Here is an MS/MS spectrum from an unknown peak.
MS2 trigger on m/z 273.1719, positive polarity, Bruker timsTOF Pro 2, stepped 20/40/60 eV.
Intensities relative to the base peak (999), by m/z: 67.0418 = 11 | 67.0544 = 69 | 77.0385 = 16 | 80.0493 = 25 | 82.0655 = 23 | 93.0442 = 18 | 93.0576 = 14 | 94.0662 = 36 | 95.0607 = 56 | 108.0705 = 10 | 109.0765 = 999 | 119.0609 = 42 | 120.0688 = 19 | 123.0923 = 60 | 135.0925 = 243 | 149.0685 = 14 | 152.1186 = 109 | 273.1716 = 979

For [M+H]+ the neutral molecule weighs 273.1719 - 1.0073 = 272.1646.
Elemental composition C15H20N4O (+3.4 ppm, RDBE 8), picked from 11 formulas within 10 ppm.
Going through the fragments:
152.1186 C8H14N3+, loss of C7H7NO
135.0925 C8H11N2+, loss of C7H10N2O
123.0923 C7H11N2+, loss of C8H10N2O
109.0765 C6H9N2+, loss of C9H12N2O
67.0544 C5H7+, loss of C10H14N4O
Fragmentation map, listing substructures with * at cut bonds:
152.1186 *N1CCCc2c(cnn2C)C1
135.0925 *CCCc1c(C*)cnn1C
67.0544 *CC1(*)CCC1
Note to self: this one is Cn1ncc2c1CCCN(C(=O)CC1(C#N)CCC1)C2, C15H20N4O.
Exact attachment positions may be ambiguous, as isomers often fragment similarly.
